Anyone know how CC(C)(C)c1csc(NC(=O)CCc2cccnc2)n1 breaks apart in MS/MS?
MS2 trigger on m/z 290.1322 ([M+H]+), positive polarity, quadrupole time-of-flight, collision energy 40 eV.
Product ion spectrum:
over 30%: m/z 134.061 [C8H8NO+], 157.080 [C7H13N2S+]
5 to 30%: m/z 106.066 [C7H8N+], 141.049 [C6H9N2S+], 142.057 [C6H10N2S+], 159.076
